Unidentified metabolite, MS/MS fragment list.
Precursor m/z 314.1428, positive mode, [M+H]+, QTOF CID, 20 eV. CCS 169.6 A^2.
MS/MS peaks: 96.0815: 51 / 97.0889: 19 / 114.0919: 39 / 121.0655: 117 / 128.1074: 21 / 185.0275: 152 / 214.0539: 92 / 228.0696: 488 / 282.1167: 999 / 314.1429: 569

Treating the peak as [M+H]+ leaves a neutral of 314.1428 - 1.0073 = 313.1355 Da.
Mass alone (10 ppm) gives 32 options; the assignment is C15H23NO4S, error +2.4 ppm, RDBE 5.
Fragment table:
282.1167 C14H20NO3S+, loss of methanol (CH4O)
228.0696 C10H14NO3S+, loss of C5H10O
214.0539 C9H12NO3S+, loss of C6H12O
185.0275 C8H9O3S+, loss of C7H15NO
121.0655 C8H9O+, loss of C7H15NO3S
114.0919 C6H12NO+, loss of C9H12O3S
96.0815 C6H10N+, loss of C9H14O4S
Cleaved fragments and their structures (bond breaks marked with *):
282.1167 *CC1CCCN(S(=O)(=O)c2cccc(OCC)c2)C1
185.0275 *S(=O)(=O)c1cccc(OCC)c1
121.0655 *c1cccc(OCC)c1
114.0919 *OCC1CCCN(*)C1
Record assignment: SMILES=CCOc1cccc(S(=O)(=O)N2CCCC(COC)C2)c1; formula=C15H23NO4S
